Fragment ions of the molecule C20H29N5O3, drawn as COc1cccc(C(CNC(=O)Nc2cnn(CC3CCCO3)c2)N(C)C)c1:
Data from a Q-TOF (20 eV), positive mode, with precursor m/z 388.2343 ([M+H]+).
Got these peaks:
150.0920 | 16; 194.0933 | 10; 195.1496 | 8; 343.1774 | 100; 388.2354 | 50
